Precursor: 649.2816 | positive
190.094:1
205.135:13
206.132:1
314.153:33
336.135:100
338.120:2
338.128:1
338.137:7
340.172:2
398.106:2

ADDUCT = [2M+Na]+
FORMULA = C14H23N3O3S
SMILES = CCS(=O)(=O)NC1CCCN(Cc2ccn(C)c(=O)c2)C1
NAME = N-{1-[(1-methyl-2-oxo-1,2-dihydropyridin-4-yl)methyl]piperidin-3-yl}ethane-1-sulfonamide
INSTRUMENT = Bruker timsTOF Pro 2
COLLISION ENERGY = stepped 20/40/60 eV
CCS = 241.9
